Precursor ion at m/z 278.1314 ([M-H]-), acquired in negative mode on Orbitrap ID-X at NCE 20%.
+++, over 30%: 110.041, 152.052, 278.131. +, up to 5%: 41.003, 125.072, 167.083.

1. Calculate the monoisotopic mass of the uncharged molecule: 279.1383
2. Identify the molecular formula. C14H18FN3O2
3. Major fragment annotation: 152.052 C8H7FNO-, 125.072 C6H9N2O-, 110.041 C6H5FN-
4. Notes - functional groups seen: amide, lactam, tertiary amine, benzene ring, piperazine, aryl fluoride
5. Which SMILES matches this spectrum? C(C)C1C(=O)NCCN1CC(=O)Nc1cccc(F)c1
